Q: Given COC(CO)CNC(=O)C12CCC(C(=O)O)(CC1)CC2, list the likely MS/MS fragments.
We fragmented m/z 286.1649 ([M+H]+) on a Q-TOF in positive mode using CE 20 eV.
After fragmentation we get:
strong (>30%): 153.092 [C9H13O2+] 254.140 [C13H20NO4+] 286.166 [C14H24NO5+]
medium (5-30%): 107.086 [C8H11+] 135.081 [C9H11O+] 268.155 [C14H22NO4+]
weak (<5%): 111.045 [C6H7O2+] 181.087 [C10H13O3+]
